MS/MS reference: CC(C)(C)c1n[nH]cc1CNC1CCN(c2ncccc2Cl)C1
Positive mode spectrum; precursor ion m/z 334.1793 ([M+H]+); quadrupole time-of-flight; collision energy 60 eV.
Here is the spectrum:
strong (>30%): 122.084 95.061 137.108 181.053
medium (5-30%): 111.996 141.022 121.077 153.020 109.076 166.028 153.024 166.031 83.060
Collision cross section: 179.9
